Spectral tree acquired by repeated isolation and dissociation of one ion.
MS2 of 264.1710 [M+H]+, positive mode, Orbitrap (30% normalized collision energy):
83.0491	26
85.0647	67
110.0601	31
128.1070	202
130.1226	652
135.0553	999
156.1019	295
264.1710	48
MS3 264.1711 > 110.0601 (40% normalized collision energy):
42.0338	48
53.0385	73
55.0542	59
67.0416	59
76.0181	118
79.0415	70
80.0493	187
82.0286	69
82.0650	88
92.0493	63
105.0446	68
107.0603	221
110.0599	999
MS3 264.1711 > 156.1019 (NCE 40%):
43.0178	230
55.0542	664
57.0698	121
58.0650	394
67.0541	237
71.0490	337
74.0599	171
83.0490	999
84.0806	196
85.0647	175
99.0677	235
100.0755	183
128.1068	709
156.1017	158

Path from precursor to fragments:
C14H22N3O2+ -(C8H14N2O)-> C6H8NO+
C14H22N3O2+ -(C6H8N2)-> C8H14NO2+
1. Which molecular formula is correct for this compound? C14H21N3O2
2. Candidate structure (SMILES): CCN(CC1CCCO1)C(=O)Nc1ccncc1C
